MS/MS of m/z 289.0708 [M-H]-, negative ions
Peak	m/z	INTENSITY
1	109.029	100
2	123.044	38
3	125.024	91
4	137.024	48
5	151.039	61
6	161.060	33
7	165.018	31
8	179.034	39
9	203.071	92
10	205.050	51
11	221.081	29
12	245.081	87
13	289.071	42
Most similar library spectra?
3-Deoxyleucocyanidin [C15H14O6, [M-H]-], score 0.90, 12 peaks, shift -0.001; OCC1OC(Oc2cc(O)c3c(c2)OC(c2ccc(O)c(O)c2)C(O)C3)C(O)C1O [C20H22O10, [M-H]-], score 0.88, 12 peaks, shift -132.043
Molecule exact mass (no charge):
290.0790
Formula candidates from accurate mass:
C7H17F2N4O2PS (+1.0 ppm), C13H16F2O3S (-2.6 ppm), C15H14O6 (-3.3 ppm); 24 CHNOPSFCl formulas within 5 ppm
From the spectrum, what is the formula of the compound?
C15H14O6
Likely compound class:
Phenylpropanoids and polyketides > Flavonoids > Flavans
Output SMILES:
Oc1cc(O)c2c(c1)OC(c1ccc(O)c(O)c1)C(O)C2
Which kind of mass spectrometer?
Orbitrap ID-X
Which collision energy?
NCE 30
